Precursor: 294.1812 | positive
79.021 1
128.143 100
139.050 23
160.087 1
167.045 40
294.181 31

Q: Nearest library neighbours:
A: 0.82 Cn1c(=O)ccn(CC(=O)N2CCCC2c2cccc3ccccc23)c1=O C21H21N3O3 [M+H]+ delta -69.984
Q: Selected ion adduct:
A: [M+H]+
Q: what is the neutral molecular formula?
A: C15H23N3O3
Q: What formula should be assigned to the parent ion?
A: C15H24N3O3+
Q: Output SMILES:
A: C1CCC(C)N(C(=O)Cc2c(C)[nH]c(=O)[nH]c2=O)CC1C
Q: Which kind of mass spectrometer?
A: Orbitrap ID-X
Q: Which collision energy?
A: NCE 20%
